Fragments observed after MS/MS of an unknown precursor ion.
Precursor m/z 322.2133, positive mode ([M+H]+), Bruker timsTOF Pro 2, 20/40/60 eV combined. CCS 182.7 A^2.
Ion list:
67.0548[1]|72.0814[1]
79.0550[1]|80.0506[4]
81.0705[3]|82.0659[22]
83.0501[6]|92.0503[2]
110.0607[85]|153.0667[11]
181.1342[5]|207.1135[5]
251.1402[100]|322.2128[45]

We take [M+H]+, so the intact neutral weighs 322.2133 - 1.0073 = 321.2060 Da.
Formula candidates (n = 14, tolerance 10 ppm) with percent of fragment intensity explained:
C10H27N9OS +0.3 ppm, 99%
C17H27N3O3 +2.4 ppm, 100%
C10H24FN9O2 +7.2 ppm, 95%
Best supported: C17H27N3O3, mass error +2.4 ppm, RDBE 6.
Taking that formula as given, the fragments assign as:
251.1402 C13H19N2O3+, loss of pyrrolidine (C4H9N)
153.0667 C7H9N2O2+, loss of C10H19NO
110.0607 C6H8NO+, loss of C11H20N2O2
83.0501 C5H7O+, loss of C12H21N3O2
82.0659 C5H8N+, loss of C12H20N2O3
Interpreted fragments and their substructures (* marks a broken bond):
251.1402 *C(CNC(=O)NC1CCC(O)CC1)c1ccco1
153.0667 *NC(=O)NCC(*)c1ccco1
110.0607 *NCC(*)c1ccco1
82.0659 *C(*)N1CCCC1
Hence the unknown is N(CC(c1ccco1)N1CCCC1)C(=O)NC1CCC(O)CC1, corresponding to C17H27N3O3.
Spatial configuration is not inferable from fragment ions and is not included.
